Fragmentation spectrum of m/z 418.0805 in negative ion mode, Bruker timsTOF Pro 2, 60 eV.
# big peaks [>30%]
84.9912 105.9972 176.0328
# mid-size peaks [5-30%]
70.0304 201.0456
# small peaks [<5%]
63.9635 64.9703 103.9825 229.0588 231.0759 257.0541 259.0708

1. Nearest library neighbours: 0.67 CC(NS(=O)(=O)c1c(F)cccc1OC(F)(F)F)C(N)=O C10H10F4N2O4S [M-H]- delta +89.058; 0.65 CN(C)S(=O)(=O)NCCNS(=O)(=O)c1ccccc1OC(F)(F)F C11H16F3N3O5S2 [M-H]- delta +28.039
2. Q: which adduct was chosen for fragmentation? [M-H]-
3. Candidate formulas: C15H16F3N5O4S (+0.6 ppm), C17H17ClF3N3O4 (+4.3 ppm), C12H22F5NO5S2 (+4.3 ppm), C15H17Cl2F2N7O (+9.1 ppm); 235 CHNOPSFCl formulas within 10 ppm
4. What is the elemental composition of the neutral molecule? C15H16F3N5O4S
5. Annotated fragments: 176.0328 C7H5F3NO-; 105.9972 C2H4NO2S-; 84.9912 CF3O-
6. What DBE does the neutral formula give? 9
7. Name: 1-ethyl-N-{2-oxo-1-[3-(trifluoromethoxy)phenyl]pyrrolidin-3-yl}-1H-1,2,3-triazole-5-sulfonamide
8. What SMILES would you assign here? c1nnn(CC)c1S(=O)(=O)NC1CCN(c2cccc(OC(F)(F)F)c2)C1=O
